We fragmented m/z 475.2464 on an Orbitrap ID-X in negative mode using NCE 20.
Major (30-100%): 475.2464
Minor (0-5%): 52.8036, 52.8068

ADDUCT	[M-H]-
FORMULA	C26H32N6O3
RDBE	14
